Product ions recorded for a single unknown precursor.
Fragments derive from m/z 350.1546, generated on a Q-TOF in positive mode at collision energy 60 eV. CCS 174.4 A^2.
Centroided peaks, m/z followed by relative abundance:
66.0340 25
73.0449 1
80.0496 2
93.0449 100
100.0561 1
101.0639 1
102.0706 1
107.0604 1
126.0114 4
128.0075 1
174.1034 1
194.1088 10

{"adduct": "[M+H]+", "formula": "C17H21ClFN5", "smiles": "CN(Cc1ccc(Cl)cn1)CC1CC(F)CN1Cc1cncnc1"}
